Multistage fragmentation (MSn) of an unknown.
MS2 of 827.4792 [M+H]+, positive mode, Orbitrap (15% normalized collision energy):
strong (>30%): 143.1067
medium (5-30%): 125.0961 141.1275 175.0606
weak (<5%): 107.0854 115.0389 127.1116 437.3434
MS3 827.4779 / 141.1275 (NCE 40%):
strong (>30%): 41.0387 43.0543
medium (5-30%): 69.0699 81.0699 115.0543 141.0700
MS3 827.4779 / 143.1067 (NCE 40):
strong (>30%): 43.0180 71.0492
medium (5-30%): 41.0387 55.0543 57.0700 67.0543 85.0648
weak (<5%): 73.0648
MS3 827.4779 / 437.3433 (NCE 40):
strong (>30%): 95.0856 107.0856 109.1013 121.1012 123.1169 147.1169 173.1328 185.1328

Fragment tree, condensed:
C43H71O15+, minus C34H54O14 gives C9H17O+
C43H71O15+, minus C35H56O13 gives C8H15O2+
C43H71O15+, minus C13H26O13 gives C30H45O2+
{"formula": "C43H70O15", "name": "Isoastragaloside II", "smiles": "CC(=O)OC1C(O)COC(OC2CCC34CC35CCC3(C)C(C6(C)CCC(C(C)(C)O)O6)C(O)CC3(C)C5CC(OC3OC(CO)C(O)C(O)C3O)C4C2(C)C)C1O", "main_genus": "Astragalus"}
